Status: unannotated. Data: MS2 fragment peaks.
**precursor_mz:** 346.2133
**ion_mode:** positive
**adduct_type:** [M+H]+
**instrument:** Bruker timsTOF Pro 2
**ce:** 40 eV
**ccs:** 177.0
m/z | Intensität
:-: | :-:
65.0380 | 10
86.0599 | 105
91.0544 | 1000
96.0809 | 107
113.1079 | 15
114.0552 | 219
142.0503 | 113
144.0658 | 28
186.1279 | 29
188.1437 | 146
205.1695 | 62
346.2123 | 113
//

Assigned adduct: [M+H]+. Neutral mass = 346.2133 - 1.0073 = 345.2060 Da.
The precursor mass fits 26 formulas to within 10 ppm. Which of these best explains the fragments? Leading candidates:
C19H27N3O3 +2.3 ppm, 100%
C13H28N7O2P +5.3 ppm, 98%
C12H24FN9O2 +6.7 ppm, 100%
C14H25F2N7O -8.2 ppm, 91%
Tied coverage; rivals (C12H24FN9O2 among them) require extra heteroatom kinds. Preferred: C19H27N3O3, +2.3 ppm, RDBE 8.
Fragments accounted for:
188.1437 C13H18N+, loss of C6H10N2O3
142.0503 C6H8NO3+, loss of C13H20N2
114.0552 C5H8NO2+, loss of C14H20N2O
96.0809 C6H10N+, loss of C13H18N2O3
91.0544 C7H7+, loss of C12H21N3O3; benzyl/tropylium
Product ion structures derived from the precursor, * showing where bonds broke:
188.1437 *C(C)C1CCN(Cc2ccccc2)C1
142.0503 *C(=O)CN1CCOCC1=O
114.0552 *CN1CCOCC1=O
96.0809 *C(C)C1CCN(*)C1
Solution: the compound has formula C19H27N3O3 and SMILES CC(NC(=O)CN1CCOCC1=O)C1CCN(Cc2ccccc2)C1.
